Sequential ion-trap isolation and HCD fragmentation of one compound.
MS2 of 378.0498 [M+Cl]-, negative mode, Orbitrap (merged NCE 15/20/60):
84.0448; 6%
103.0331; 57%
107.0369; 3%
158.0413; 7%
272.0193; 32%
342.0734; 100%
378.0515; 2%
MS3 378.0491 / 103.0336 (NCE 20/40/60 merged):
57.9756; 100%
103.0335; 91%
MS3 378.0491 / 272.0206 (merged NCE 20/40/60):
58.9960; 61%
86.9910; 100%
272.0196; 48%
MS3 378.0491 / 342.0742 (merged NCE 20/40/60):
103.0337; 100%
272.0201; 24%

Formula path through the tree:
C14H15ClF2N3O3S-, minus C11H8ClF2NO3 gives C3H7N2S-
C14H15ClF2N3O3S-, minus C3H7ClN2 gives C11H8F2NO3S-
C14H15ClF2N3O3S-, minus ClH gives C14H14F2N3O3S-
Formula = C14H15F2N3O3S
Smiles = CN=C1SC(CC(=O)Nc2ccc(OC(F)F)cc2)C(=O)N1C
